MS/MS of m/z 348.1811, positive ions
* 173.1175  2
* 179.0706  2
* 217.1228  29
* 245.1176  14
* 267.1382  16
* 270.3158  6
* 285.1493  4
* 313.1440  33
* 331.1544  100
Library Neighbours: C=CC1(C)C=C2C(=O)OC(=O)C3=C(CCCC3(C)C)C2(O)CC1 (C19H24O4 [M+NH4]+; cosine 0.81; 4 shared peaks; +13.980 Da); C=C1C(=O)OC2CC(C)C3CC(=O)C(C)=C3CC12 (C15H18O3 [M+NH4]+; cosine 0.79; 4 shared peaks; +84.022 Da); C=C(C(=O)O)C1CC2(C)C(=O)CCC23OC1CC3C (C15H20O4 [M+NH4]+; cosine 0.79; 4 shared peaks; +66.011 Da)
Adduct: [M+NH4]+
Formula: C19H22O5
Groups: lactone; ketone; alcohol; furan
Smiles: CC1=CC(=O)CC2C1(O)CCC(C)C21CC(c2ccoc2)OC1=O
Name: 5'-(furan-3-yl)-4a-hydroxy-4,7-dimethylspiro[5,6,7,8a-tetrahydro-1H-naphthalene-8,3'-oxolane]-2,2'-dione
Instrument: Orbitrap ID-X
Collision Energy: NCE 15%
